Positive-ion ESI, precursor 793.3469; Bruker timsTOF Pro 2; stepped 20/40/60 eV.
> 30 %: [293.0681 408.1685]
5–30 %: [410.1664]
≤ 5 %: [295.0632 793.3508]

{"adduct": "[2M+Na]+", "formula": "C16H27N5O4S", "fragments": "293.0681 C10H14N4NaO3S+", "smiles": "CCn1nccc1N1CCCC(NS(=O)(=O)N2CC(C)OC(C)C2)C1=O"}
